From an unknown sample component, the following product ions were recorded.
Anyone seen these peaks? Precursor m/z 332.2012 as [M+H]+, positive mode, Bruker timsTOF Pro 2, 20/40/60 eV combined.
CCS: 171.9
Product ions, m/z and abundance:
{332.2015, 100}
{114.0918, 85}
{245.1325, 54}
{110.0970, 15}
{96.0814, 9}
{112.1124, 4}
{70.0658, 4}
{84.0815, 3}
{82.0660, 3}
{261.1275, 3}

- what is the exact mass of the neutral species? 331.1930
- Formula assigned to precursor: C15H30N3O3S+
- Peak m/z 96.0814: C6H10N+
- Which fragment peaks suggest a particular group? 84.0815 = tetrahydropyridinium (piperidine type), 70.0658 = pyrrolinium (proline/pyrrolidine immonium)
- Based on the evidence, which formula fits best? C15H29N3O3S
- Calc. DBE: 3
- Present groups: tertiary amine; sulfonamide; piperidine; morpholine; pyrrolidine
- What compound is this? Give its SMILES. O=S(=O)(C1CCN(CCN2CCOCC2)CC1)N1CCCC1
